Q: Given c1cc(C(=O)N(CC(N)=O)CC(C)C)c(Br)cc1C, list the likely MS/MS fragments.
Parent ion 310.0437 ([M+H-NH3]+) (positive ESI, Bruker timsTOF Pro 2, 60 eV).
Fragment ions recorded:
(89.039) 54 C7H5+, (90.046) 100 C7H6+, (168.965) 40 C7H6Br+, (196.961) 18 C8H6BrO+
Collision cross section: 157.2
